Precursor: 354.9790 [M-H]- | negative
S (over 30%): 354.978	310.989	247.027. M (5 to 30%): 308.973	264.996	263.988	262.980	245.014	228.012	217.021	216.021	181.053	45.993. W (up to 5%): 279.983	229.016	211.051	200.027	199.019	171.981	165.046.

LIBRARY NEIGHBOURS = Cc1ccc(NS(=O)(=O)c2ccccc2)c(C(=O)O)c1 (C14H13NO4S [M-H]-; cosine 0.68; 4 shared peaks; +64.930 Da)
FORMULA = C13H9ClN2O6S
CLASS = Benzenoids > Benzene and substituted derivatives > Sulfanilides
GROUPS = carboxylic acid, aniline nitrogen, nitro, sulfonamide, benzene ring, aryl chloride
SMILES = c1(C(=O)O)ccccc1NS(=O)(=O)c1ccc(Cl)c([N+](=O)[O-])c1
INSTRUMENT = Orbitrap ID-X
COLLISION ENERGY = 30% (normalized)
